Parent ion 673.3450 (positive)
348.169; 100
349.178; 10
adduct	[2M+Na]+
neutral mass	325.1790
formula	C19H23N3O2
instrument	Bruker timsTOF Pro 2
collision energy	20 eV
ccs	274.9
